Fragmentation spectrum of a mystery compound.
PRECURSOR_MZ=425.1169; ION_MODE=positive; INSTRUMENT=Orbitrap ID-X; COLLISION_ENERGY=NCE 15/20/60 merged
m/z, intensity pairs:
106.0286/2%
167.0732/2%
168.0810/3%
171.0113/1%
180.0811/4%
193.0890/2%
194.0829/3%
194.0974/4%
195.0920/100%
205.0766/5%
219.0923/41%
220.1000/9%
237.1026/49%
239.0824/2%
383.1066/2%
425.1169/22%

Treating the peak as [M+H]+ leaves a neutral of 425.1169 - 1.0073 = 424.1096 Da.
Against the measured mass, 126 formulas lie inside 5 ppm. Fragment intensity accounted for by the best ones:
C11H16F3N10O3P -0.1 ppm, 100%
C20H14F2N6O3 +0.2 ppm, 100%
C17H19Cl2FN8 +0.6 ppm, 100%
C22H20N2O5S +0.8 ppm, 100%
C15H20N8O3S2 -0.8 ppm, 100%
Fragments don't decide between C22H20N2O5S and C20H14F2N6O3 here. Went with C22H20N2O5S (+0.8 ppm, RDBE 14).
Main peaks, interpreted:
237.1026 C15H13N2O+, loss of C7H8O4S
219.0923 C15H11N2+, loss of C7H10O5S
205.0766 C14H9N2+, loss of C8H12O5S
195.0920 C13H11N2+, loss of C9H10O5S
180.0811 C13H10N+, loss of C9H11NO5S
168.0810 C12H10N+, loss of C10H11NO5S
Putative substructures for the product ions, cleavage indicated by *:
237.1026 *N(C(C)=O)c1ccccc1C=Cc1cc[n+](*)cc1
180.0811 *c1ccccc1C=Cc1cc[n+](*)cc1
Classification: Benzene and substituted derivatives / Sulfanilides
The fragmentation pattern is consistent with COc1ccc(S(=O)(=O)N(C(C)=O)c2ccccc2C=Cc2cc[n+]([O-])cc2)cc1, formula C22H20N2O5S.
